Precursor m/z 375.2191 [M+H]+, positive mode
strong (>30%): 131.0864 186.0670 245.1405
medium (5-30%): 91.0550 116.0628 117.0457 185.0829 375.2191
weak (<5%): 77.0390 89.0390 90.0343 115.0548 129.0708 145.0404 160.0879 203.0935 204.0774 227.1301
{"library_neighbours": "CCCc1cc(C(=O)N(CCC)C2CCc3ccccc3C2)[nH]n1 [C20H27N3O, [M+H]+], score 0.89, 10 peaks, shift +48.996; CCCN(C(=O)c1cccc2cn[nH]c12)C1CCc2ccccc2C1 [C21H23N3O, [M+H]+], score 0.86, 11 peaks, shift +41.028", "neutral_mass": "374.2107", "candidate_formulas": "C11H29F2N8O2P (-0.2 ppm), C23H26N4O (+3.1 ppm), C23H34S2 (+4.4 ppm), C13H32FN4O5P (+6.4 ppm), C12H32ClFN8S (-6.7 ppm); 50 CHNOPSFCl formulas within 10 ppm", "formula": "C23H26N4O", "precursor_ion": "C23H27N4O+", "fragments": "245.1405 C13H17N4O+, 186.0670 C10H8N3O+, 131.0864 C10H11+", "diagnostic_ions": "91.0550 = benzyl/tropylium, 77.0390 = phenyl", "smiles": "CCCN(C(=O)c1nc(C)n(-c2ccccc2)n1)C1CCc2ccccc2C1", "instrument": "Bruker timsTOF Pro 2", "collision_energy": "20/40/60 eV combined", "ccs": "195.2"}
